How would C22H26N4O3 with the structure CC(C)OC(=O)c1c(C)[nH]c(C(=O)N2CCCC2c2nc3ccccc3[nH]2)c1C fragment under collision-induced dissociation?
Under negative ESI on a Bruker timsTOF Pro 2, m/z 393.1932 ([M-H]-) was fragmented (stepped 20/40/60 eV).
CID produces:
over 30%: 186.104 [C11H12N3-]; 393.193 [C22H25N4O3-] | 5 to 30%: 117.046 [C7H5N2-]; 137.072 [C7H9N2O-]; 142.042 [C8H4N3-]; 158.073 [C9H8N3-]; 223.109 [C11H15N2O3-] | up to 5%: 169.077 [C11H9N2-]
CCS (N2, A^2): 203.2
